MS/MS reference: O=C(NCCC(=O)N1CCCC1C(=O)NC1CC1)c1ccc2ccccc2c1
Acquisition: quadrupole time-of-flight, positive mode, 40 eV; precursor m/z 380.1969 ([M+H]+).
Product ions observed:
strong (>30%): 155.0497
medium (5-30%): 70.0651 124.0761 127.0547 155.1190 226.0866
weak (<5%): 184.0765
